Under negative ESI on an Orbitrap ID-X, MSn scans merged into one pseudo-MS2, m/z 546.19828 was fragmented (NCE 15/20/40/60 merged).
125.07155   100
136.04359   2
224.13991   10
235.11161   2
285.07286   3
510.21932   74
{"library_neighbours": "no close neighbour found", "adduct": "[M+Cl]-", "neutral_mass": "511.2287", "formula": "C23H37N5O4S2", "fragments": "510.21932 C23H36N5O4S2-; 224.13991 C11H18N3O2-; 125.07155 C6H9N2O-", "class": "Benzenoids > Benzene and substituted derivatives", "groups": "amide; secondary amine; sulfonamide; thioether; benzene ring", "smiles": "CCNCCS(=O)(=O)NCC1(c2ccccc2)SC(NC(=O)C(C)(C)C)=NN1C(=O)C(C)(C)C", "name": "Litronesib"}
